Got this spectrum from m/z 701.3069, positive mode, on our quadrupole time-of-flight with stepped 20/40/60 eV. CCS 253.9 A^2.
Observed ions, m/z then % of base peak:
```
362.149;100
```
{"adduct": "[2M+Na]+", "formula": "C19H21N3O3", "precursor_ion": "C38H42N6NaO6+"}
